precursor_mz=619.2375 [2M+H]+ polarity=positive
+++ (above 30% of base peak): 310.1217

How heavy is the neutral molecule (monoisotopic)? 309.1147. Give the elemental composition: C14H19N3O3S. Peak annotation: 310.1217 C14H20N3O3S+. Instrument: Bruker timsTOF Pro 2. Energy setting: 20 eV. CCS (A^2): 237.5.
